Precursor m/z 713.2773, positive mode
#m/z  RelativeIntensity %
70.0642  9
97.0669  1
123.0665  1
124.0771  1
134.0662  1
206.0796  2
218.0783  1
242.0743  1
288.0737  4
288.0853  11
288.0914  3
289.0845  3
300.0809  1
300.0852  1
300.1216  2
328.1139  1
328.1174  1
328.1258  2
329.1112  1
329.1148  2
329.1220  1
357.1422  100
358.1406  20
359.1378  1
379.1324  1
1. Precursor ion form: [2M+H]+
2. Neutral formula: C17H19F3N2O3
3. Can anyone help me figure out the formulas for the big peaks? 357.1422 C17H20F3N2O3+, 70.0642 C4H8N+
4. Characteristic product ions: 70.0642 = pyrrolinium (proline/pyrrolidine immonium)
5. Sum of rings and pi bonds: 8
6. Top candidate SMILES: Cc1ccc(NC(=O)C2CC(=O)N(C3CC3)C2)c(OCC(F)(F)F)c1
7. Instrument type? Bruker timsTOF Pro 2
8. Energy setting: 20/40/60 eV combined
9. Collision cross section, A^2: 253.9
